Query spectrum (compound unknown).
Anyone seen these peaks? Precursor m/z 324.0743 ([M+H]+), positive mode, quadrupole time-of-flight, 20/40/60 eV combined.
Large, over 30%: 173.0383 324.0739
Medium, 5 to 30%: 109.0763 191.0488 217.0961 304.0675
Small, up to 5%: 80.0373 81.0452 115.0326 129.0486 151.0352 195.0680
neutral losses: FH (hydrogen fluoride) to 304.0675
formula: C10H12F3N5O2S
smiles: CCn1cc(S(=O)(=O)Nc2c[nH]nc2C(F)(F)F)nc1C
